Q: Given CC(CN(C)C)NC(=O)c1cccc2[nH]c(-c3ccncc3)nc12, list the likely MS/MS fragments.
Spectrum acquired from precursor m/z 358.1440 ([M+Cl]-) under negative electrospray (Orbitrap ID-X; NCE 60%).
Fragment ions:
large [over 30%]	169.064 193.064 194.072 263.093
medium [5 to 30%]	41.998 168.056 237.078 322.165
